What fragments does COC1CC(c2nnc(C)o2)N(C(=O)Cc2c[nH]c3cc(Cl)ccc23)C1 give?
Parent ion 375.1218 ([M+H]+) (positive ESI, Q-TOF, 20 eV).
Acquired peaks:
375.1224:50[C18H20ClN4O3+] 291.0899:21[C15H16ClN2O2+] 192.0219:22[C10H7ClNO+] 184.1087:85[C8H14N3O2+] 164.0268:21[C9H7ClN+] 100.0759:100[C5H10NO+]
Ion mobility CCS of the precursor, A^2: 179.5
